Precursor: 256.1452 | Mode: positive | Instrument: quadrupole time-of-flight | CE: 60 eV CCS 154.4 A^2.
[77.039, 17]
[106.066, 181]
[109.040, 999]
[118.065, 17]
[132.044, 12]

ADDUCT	[M+H]+
NEUTRAL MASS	255.1372
CANDIDATE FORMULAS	C12H18FN3O2 (-1.5 ppm), C15H17N3O (+3.0 ppm), C9H19F2N3O3 (-6.0 ppm), C10H17F4N3 (+8.1 ppm); 11 CHNOPSFCl formulas within 10 ppm
FORMULA	C15H17N3O
FRAGMENTS	109.040 C5H5N2O+, 106.066 C7H8N+
GROUPS	amide, benzene ring, pyrazole
SMILES	Cc1cc(C(=O)N2CCCCc3ccccc32)[nH]n1
NAME	1-(3-methyl-1H-pyrazole-5-carbonyl)-2,3,4,5-tetrahydro-1H-1-benzazepine
